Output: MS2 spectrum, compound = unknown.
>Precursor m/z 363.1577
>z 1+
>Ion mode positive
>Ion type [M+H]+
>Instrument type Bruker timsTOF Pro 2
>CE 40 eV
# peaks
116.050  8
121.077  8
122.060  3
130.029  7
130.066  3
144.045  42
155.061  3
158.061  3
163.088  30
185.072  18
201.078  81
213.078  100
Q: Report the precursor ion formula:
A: C19H19N6O2+
Q: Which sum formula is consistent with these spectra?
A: C19H18N6O2
Q: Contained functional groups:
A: amide, aniline nitrogen, benzene ring, pyrimidine
Q: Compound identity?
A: N-{4-[({4-methyl-5-oxo-4H,5H-[1,2,4]triazolo[4,3-a]quinazolin-1-yl}methyl)amino]phenyl}acetamide
Q: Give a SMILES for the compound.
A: CC(=O)Nc1ccc(NCc2nnc3n(C)c(=O)c4ccccc4n23)cc1
